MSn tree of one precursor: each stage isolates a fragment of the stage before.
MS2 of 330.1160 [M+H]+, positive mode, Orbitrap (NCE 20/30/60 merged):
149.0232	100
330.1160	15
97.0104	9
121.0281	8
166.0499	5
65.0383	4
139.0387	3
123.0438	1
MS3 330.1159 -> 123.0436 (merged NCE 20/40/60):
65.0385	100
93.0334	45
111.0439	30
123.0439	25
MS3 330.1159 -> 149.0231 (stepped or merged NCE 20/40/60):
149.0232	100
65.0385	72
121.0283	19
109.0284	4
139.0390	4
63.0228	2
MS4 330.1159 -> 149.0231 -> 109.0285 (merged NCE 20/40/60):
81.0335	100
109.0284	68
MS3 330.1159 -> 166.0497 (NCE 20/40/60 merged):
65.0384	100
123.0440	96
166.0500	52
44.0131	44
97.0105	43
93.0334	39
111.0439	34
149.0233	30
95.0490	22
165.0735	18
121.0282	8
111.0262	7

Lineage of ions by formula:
C18H20NO3S+ -(C11H13NOS)-> C7H7O2+
C18H20NO3S+ -(C10H15NS)-> C8H5O3+ -(C2O)-> C6H5O2+
C18H20NO3S+ -(C10H12S)-> C8H8NO3+
formula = C18H19NO3S
smiles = N(CC1(c2ccsc2)CCCC1)C(=O)c1ccc2c(c1)OCO2
